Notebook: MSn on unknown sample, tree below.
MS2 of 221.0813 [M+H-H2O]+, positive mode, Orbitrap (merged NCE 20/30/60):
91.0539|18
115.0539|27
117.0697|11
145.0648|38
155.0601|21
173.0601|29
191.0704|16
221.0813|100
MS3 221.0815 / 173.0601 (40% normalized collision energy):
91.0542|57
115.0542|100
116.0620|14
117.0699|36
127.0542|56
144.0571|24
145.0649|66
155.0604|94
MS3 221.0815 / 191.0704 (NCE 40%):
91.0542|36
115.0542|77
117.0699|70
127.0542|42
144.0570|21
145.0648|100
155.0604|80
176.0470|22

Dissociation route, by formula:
C12H13O4+, minus CH4O2 gives C11H9O2+
C12H13O4+, minus CH2O gives C11H11O3+
Provide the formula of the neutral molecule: C12H14O5. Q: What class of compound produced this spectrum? Benzenoids / Tetralins. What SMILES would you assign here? COc1cc2c(c(O)c1CO)C(=O)CCC2O.
